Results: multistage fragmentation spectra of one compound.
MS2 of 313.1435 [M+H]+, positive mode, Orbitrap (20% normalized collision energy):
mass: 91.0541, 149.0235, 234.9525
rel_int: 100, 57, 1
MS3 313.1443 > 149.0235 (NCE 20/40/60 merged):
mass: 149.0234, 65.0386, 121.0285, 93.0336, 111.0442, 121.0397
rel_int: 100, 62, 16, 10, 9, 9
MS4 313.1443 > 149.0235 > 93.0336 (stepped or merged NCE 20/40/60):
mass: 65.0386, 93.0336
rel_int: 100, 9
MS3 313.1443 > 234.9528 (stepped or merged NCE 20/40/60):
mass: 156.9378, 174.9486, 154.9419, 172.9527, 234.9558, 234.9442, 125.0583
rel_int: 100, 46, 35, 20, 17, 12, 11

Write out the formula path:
C19H21O4+ -(C11H16O)-> C8H5O3+ -(C2O2)-> C6H5O+
FORMULA: C19H20O4
CLASS: Benzoic acids and derivatives
NAME: Benzyl butyl phthalate
SMILES: C(CCC)OC(=O)c1ccccc1C(=O)OCc1ccccc1
